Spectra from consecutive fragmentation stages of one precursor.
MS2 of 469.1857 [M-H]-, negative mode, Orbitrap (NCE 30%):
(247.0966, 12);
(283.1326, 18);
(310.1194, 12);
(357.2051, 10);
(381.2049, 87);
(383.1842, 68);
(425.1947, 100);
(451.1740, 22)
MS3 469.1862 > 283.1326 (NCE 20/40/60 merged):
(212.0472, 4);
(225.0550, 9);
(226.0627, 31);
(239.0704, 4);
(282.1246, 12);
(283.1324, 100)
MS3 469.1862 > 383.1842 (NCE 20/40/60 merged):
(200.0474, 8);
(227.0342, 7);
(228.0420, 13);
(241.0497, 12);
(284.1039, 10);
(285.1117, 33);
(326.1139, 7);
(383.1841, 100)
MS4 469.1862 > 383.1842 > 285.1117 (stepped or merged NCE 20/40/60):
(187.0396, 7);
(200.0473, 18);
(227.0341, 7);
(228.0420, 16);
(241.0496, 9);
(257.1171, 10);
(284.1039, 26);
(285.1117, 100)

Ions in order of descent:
C26H29O8- -(C8H10O5)-> C18H19O3-
C26H29O8- -(C3H2O3)-> C23H27O5- -(C6H10O)-> C17H17O4-
Which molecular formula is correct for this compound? C26H30O8. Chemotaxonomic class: Phenylpropanoids and polyketides / Depsides and depsidones. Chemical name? Physodic acid. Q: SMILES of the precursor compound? CCCCCC(=O)Cc1cc(O)cc2c1C(=O)Oc1cc(O)c(C(=O)O)c(CCCCC)c1O2.
